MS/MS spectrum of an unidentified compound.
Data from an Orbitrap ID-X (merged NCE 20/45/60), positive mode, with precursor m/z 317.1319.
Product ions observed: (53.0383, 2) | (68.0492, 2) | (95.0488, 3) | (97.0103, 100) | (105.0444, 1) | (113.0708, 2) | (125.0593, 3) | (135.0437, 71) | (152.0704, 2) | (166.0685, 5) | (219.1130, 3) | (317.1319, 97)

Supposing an [M+H]+ ion, M works out to 317.1319 - 1.0073 = 316.1246 Da.
Q: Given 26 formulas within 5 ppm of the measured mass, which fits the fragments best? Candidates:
C8H22FN6O2PS -0.1 ppm, 62%
C17H20N2O2S +0.2 ppm, 100%
C10H20N8S2 -1.9 ppm, 59%
C14H21FN2O3S -3.4 ppm, 100%
C15H25O3PS -5.0 ppm, 92%
Coverage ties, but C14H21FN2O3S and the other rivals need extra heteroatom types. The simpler C17H20N2O2S is right (+0.2 ppm; RDBE 9).
Explained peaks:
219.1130 C12H15N2O2+, loss of C5H6S
166.0685 C9H12NS+, loss of C8H9NO2
135.0437 C8H7O2+, loss of C9H14N2S; methylenedioxybenzyl or methoxybenzoyl
97.0103 C5H5S+, loss of C12H16N2O2
95.0488 C6H7O+, loss of C11H14N2OS
Each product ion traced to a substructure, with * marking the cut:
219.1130 *N1CCC(NC(=O)c2ccc(OC)cc2)C1
166.0685 *C1CCN(Cc2ccsc2)C1
135.0437 *C(=O)c1ccc(OC)cc1
97.0103 *Cc1ccsc1
Spectrum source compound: COc1ccc(C(=O)NC2CCN(Cc3ccsc3)C2)cc1, C17H20N2O2S.
